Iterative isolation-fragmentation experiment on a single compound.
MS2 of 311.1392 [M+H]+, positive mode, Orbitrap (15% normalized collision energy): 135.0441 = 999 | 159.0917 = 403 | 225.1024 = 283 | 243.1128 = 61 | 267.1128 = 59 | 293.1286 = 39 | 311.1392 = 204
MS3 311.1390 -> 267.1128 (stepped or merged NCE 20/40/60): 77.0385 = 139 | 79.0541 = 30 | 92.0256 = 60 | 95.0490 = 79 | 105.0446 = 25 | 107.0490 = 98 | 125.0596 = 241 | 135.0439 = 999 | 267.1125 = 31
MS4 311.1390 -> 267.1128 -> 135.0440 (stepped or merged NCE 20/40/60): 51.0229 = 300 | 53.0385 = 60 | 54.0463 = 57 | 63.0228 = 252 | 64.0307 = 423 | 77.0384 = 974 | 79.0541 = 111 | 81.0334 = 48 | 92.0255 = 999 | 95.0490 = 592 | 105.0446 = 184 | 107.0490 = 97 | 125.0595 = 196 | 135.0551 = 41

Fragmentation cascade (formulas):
C18H19N2O3+ -(C2H4O)-> C16H15N2O2+ -(C8H8N2)-> C8H7O2+
Formula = C18H18N2O3
Smiles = COc1cccc(C(=O)N2c3ccccc3NC(=O)CC2C)c1
Name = 5-(3-methoxybenzoyl)-4-methyl-1,3,4,5-tetrahydro-2H-1,5-benzodiazepin-2-one
